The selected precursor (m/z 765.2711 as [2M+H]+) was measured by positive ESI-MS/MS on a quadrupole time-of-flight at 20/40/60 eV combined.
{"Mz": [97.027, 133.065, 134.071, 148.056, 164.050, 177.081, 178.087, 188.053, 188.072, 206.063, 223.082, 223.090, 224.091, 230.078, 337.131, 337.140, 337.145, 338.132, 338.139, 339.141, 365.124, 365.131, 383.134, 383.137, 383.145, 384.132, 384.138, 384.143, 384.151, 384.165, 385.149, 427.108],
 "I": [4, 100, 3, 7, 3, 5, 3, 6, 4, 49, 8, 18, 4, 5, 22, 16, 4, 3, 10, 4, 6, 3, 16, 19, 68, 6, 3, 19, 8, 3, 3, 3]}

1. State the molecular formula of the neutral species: C21H19FN2O4
2. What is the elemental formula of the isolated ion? C42H39F2N4O8+
3. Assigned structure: c12ccccc1OCCC2C(=O)NC(Cc1c[nH]c2cc(F)ccc12)C(=O)O
